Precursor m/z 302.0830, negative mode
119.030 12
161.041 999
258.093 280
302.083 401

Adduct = [M-H]-
Candidate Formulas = C12H13N7OS (+0.2 ppm), C16H14FNO4 (-1.4 ppm), C11H23ClFNOS2 (+3.0 ppm), C9H19FNO7P (+6.5 ppm); 50 CHNOPSFCl formulas within 10 ppm
Formula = C16H14FNO4
Groups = carboxylic acid; amide; benzene ring; furan; aryl fluoride
Smiles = O=C(NC(C(=O)O)C1CC1)c1ccc(-c2ccc(F)cc2)o1
Instrument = Bruker timsTOF Pro 2
Collision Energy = 20 eV
Ccs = 239.5
